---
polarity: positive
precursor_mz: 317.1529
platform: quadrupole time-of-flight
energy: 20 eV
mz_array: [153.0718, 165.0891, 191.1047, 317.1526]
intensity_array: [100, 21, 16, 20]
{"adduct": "[M+H]+", "formula": "C15H17FN6O", "fragments": "153.0718 C9H10FO+", "rdbe": "10", "smiles": "COc1cccc(F)c1C(C)Nc1nc(N)c2cnn(C)c2n1"}
